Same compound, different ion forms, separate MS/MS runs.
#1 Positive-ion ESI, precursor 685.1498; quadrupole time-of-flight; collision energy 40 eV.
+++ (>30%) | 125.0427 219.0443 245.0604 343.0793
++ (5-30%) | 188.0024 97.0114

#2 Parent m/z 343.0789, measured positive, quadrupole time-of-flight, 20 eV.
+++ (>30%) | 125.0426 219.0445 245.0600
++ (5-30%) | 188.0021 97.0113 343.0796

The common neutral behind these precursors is 342.0713 from 685.1498 as [2M+H]+; 342.0716 from 343.0789 as [M+H]+.
{"formula": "C14H18N2O4S2", "fragments": "from the [M+H]+ precursor, 245.0600 C9H13N2O4S+; 219.0445 C7H11N2O4S+; 188.0021 C6H6NO4S+; 125.0426 C7H9S+; 97.0113 C5H5S+", "smiles": "CNS(=O)(=O)c1cc(C(=O)N(C)C(C)Cc2cccs2)co1", "name": "N-methyl-5-(methylsulfamoyl)-N-[1-(thiophen-2-yl)propan-2-yl]furan-3-carboxamide"}
